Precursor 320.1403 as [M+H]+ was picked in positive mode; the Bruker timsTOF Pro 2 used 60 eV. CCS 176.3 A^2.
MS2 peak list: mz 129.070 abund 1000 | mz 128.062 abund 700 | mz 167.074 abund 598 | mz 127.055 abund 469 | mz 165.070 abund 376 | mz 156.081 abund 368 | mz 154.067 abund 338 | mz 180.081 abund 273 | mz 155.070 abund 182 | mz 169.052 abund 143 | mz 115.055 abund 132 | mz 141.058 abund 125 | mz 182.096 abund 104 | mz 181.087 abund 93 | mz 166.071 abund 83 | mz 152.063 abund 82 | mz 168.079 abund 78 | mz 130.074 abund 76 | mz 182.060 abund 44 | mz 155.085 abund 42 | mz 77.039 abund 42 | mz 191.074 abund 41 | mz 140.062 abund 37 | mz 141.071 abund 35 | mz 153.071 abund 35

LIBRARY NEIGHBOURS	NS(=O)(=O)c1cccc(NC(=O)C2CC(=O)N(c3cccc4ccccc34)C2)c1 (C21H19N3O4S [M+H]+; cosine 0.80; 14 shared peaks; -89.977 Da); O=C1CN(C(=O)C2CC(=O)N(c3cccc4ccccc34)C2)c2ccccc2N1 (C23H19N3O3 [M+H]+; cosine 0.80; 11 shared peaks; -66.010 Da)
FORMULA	C19H17N3O2
SMILES	C1C(=O)N(c2cccc3ccccc23)CC1c1nc(C2CC2)no1
